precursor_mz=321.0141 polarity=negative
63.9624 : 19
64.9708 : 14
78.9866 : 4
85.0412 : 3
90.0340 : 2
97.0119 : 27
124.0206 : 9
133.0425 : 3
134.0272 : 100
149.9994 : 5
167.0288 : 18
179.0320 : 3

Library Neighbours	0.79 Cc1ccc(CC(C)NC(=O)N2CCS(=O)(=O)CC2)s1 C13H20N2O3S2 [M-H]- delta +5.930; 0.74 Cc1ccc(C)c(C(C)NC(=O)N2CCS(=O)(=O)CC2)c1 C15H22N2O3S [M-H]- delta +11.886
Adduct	[M-H]-
Neutral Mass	322.0213
Formula	C11H15ClN2O3S2
Precursor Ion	C11H14ClN2O3S2-
Fragments	167.0288 C7H7N2OS-, 134.0272 C4H8NO2S-, 97.0119 C5H5S-, 85.0412 C3H5N2O-, 78.9866 CH3O2S-, 64.9708 HO2S-, 63.9624 O2S-
Rdbe	5
Smiles	O=C(NCCc1ccc(Cl)s1)N1CCS(=O)(=O)CC1
Instrument	Bruker timsTOF Pro 2
Collision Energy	40 eV
Ccs	179.6
